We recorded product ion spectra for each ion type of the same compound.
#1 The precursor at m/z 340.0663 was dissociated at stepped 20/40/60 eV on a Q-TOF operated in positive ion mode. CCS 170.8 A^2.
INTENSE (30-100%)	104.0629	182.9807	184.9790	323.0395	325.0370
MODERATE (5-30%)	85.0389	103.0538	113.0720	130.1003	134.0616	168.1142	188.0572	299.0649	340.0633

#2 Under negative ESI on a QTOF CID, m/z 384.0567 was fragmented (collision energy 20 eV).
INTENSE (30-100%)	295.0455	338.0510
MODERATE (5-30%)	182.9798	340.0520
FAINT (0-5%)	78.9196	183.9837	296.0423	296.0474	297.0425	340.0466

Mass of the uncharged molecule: 339.0590 from 340.0663 as [M+H]+; 339.0585 from 384.0567 as [M+HCOO]-.
Molecular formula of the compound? C14H18BrN3O2
Identify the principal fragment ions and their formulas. from the [M+HCOO]- precursor, 338.0510 C14H17BrN3O2-; 295.0455 C13H16BrN2O-; 182.9798 C8H8Br-
Structure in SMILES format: CC(C(=O)NC1CCN(C(N)=O)C1)c1ccc(Br)cc1
